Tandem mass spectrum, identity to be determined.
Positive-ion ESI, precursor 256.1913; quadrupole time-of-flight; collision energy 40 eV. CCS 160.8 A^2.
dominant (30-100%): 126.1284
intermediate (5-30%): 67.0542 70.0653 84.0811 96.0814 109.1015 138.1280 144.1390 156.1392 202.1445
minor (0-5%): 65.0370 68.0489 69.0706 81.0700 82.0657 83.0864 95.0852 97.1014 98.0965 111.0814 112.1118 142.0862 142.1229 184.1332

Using [M+H]+, the arithmetic 256.1913 - 1.0073 gives 255.1840 Da for M.
Filtering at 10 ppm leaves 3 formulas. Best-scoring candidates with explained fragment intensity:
C14H25NO3 +2.3 ppm, 99%
C12H22FN5 -7.4 ppm, 75%
C7H22FN7O2 +8.3 ppm, 2%
Flag: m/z 144.1390 has no C12H22FN5-derived formula; C14H25NO3 gives C8H18NO+.
The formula C14H25NO3 best accounts for the observed fragments, at +2.3 ppm and RDBE 3.
Product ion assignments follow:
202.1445 C10H20NO3+, loss of C4H6
156.1392 C9H18NO+, loss of C5H8O2
144.1390 C8H18NO+, loss of C6H8O2
126.1284 C8H16N+, loss of C6H10O3
109.1015 C8H13+, loss of C6H13NO3
84.0811 C5H10N+, loss of C9H16O3
70.0653 C4H8N+, loss of C10H18O3; pyrrolinium (proline/pyrrolidine immonium)
Interpreted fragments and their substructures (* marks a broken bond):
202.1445 *OCC(=O)N1CCC(CO)(C(C)C)C1
144.1390 *N1CCC(CO)(C(C)C)C1
126.1284 *CC1(C(C)C)CCN(*)C1
Our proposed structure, CC(C)C1(CO)CCN(C(=O)COCC2CC2)C1, matches the formula C14H25NO3.
